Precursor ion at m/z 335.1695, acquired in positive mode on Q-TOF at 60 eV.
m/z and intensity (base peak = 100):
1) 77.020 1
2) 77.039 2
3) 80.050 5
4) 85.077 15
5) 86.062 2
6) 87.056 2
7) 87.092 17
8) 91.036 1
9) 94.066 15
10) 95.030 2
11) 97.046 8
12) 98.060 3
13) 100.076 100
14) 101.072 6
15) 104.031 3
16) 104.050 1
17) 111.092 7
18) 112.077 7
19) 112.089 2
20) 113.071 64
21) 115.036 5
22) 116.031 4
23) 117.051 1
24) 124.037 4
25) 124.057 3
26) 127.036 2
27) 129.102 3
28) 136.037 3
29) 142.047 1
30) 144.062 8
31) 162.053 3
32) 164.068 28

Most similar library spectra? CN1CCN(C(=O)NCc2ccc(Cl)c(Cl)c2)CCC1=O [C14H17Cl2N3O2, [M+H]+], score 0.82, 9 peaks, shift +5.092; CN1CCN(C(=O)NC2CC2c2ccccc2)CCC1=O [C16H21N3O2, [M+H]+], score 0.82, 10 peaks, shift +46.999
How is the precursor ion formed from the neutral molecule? [M+H]+
What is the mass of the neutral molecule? 334.1617
Identify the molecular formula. C14H21F3N4O2
For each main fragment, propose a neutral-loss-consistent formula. 164.068 C7H9F3N+; 113.071 C5H9N2O+; 100.076 C5H10NO+; 87.092 C4H11N2+; 85.077 C4H9N2+
What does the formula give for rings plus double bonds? 5
Substructures: lactam, secondary amine, urea, piperidine, pyrrolidine, trifluoromethyl
What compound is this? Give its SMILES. CN1CCN(C(=O)NCC23CNCC2(C(F)(F)F)C3)CCC1=O
